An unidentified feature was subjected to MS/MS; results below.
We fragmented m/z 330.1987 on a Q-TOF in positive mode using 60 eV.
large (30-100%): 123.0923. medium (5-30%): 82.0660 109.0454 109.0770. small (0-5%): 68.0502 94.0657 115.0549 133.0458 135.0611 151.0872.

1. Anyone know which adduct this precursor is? [M+H]+
2. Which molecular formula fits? C19H24FN3O
3. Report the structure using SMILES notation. Cc1nn(C)c(C)c1CC(=O)N1CCCC1Cc1cccc(F)c1
